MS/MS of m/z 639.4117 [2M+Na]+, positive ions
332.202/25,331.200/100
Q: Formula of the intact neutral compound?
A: C17H28N2O3
Q: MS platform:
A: Bruker timsTOF Pro 2
Q: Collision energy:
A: 40 eV
Q: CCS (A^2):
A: 258.6
